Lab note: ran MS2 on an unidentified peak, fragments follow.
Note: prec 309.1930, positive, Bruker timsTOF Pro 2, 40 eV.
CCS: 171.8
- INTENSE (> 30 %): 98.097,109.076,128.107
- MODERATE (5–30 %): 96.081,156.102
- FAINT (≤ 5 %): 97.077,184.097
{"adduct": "[M+H]+", "formula": "C15H24N4O3", "smiles": "COC1CCCCN(CC(=O)NCc2cc(C)nn2C)C1=O"}
